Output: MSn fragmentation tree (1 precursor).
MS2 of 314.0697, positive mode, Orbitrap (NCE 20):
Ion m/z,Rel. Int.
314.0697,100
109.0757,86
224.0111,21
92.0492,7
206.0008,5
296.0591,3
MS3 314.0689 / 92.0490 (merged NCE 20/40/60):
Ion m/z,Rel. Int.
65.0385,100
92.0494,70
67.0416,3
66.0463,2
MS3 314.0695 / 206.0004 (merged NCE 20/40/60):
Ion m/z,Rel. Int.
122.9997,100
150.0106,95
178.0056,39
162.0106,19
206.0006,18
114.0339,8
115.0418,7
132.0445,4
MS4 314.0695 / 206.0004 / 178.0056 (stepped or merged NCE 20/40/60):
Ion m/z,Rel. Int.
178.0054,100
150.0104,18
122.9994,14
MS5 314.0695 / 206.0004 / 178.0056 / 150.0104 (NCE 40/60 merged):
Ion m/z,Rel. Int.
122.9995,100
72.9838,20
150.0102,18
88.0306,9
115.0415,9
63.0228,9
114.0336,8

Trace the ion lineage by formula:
C16H13ClN3O2+, minus C10H7ClN2O2 gives C6H6N+
C16H13ClN3O2+, minus C6H8N2 gives C10H5ClNO2+, minus CO gives C9H5ClNO+, minus CO gives C8H5ClN+
1. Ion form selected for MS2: [M+H]+
2. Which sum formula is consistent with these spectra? C16H12ClN3O2
3. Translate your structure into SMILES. O=C(NCc1cccnc1)c1c[nH]c2ccc(Cl)cc2c1=O
